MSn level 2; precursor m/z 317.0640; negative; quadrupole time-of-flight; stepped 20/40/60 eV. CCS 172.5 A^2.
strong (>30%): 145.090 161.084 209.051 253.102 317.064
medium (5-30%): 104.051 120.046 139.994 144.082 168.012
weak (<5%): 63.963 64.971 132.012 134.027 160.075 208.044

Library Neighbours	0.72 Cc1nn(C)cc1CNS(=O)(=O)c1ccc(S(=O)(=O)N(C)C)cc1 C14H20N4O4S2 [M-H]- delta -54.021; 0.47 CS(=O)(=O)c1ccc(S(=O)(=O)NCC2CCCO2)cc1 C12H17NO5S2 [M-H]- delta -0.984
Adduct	[M-H]-
Formula	C12H18N2O4S2
Groups	sulfonamide; benzene ring
Smiles	c1cc(S(=O)(=O)N(C)C)ccc1S(=O)(=O)NCC1CC1
